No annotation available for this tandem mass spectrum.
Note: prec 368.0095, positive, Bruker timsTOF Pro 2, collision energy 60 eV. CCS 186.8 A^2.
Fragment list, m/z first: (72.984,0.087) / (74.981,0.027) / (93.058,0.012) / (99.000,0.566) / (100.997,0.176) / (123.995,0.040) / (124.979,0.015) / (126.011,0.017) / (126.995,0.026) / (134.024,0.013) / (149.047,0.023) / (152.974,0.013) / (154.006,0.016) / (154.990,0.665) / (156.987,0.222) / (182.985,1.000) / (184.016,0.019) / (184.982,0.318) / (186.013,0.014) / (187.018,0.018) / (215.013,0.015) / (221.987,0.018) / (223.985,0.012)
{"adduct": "[M+H]+", "formula": "C16H11Cl2NO5", "groups": "ester, amide, methoxy, benzene ring, aryl chloride", "smiles": "O1COc2cc(C(=O)Nc3ccc(Cl)c(C(=O)OC)c3)cc(Cl)c21"}
